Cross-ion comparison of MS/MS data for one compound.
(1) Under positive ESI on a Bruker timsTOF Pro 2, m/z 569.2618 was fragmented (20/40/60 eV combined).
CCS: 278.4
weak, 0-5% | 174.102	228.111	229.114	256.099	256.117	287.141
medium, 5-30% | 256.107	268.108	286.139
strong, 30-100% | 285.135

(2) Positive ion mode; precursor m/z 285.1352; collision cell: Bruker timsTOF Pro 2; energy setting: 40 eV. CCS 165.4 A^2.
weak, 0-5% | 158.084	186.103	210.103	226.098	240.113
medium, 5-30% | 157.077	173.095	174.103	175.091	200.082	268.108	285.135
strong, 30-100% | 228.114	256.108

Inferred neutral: 284.1273 from 569.2618 as [2M+H]+; 284.1279 from 285.1352 as [M+H]+
Question: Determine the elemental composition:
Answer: C15H16N4O2
Question: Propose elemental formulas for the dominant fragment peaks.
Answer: from the [2M+H]+ precursor, 285.135 C15H17N4O2+, 268.108 C15H14N3O2+, 256.107 C14H14N3O2+
Question: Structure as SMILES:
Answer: O=C(Nc1cccc(-c2nccn2C)c1)C1CNC(=O)C1
